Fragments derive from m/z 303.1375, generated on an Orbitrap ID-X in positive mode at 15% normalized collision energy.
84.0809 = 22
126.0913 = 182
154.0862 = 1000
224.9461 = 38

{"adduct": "[M+H]+", "neutral_mass": "302.1300", "formula": "C13H22N2O4S", "groups": "amide, sulfone, piperidine", "smiles": "CC(=O)N1CCCCC1C(=O)NCC1(S(C)(=O)=O)CC1"}
